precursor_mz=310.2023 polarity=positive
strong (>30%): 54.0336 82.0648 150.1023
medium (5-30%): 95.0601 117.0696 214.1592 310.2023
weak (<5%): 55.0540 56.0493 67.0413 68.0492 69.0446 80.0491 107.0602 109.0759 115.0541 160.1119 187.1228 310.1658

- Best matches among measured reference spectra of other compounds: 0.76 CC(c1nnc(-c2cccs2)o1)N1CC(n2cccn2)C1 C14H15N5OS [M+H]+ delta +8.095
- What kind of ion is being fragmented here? [M+H]+
- So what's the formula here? C18H23N5
- What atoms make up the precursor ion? C18H24N5+
- Product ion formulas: 150.1023 C8H12N3+; 82.0648 C5H8N+; 54.0336 C3H4N+
- Best-matching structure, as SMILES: CC(C)c1nc2ccccc2n1C1CN(CCn2cccn2)C1
- MS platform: Orbitrap ID-X, MSn scans merged into one pseudo-MS2
- Energy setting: NCE 20/30/40/60 merged
